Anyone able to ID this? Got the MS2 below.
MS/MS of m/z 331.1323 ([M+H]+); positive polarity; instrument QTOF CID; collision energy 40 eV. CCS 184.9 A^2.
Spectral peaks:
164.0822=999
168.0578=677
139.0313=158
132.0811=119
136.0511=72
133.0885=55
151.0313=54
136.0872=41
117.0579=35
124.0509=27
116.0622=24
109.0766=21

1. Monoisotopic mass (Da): 330.1247
2. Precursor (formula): C17H20ClN4O+
3. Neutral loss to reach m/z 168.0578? C8H9N3O
4. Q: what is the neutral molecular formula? C17H19ClN4O
5. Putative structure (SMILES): Cn1nc(NC(=O)N2CCc3c(Cl)cccc3C2)cc1C1CC1
